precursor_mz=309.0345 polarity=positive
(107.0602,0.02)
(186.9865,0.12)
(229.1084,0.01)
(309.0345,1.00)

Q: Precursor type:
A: [M+H]+
Q: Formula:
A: C12H13BrN4O
Q: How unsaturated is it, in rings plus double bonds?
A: 8
Q: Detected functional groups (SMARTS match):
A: amide; pyridine; pyrazole; aryl bromide
Q: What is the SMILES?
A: Cc1nn(CC(=O)Nc2cccnc2)c(C)c1Br
Q: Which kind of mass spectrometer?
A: Orbitrap ID-X
Q: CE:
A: 15% (normalized)
